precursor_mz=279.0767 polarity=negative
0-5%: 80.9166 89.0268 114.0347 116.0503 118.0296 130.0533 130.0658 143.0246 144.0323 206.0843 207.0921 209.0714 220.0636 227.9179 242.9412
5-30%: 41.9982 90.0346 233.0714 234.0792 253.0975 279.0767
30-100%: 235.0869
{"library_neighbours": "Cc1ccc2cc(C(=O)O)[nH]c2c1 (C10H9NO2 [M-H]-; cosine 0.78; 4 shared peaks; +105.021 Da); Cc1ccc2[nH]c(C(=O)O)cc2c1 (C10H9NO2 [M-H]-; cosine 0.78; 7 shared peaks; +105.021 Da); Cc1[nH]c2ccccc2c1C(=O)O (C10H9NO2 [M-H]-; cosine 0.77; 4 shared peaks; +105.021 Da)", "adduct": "[M-H]-", "candidate_formulas": "C16H12N2O3 (-2.9 ppm), C8H14ClFN6O2 (-3.9 ppm), C9H17FN4OS2 (+4.3 ppm); 18 CHNOPSFCl formulas within 5 ppm", "formula": "C16H12N2O3", "fragments": "235.0869 C15H11N2O-; 234.0792 C15H10N2O-; 233.0714 C15H9N2O-", "smiles": "Cc1ccc(-c2noc(-c3ccc(C(=O)O)cc3)n2)cc1", "instrument": "Orbitrap ID-X, MSn scans merged into one pseudo-MS2", "collision_energy": "merged NCE 20/30/40/60"}
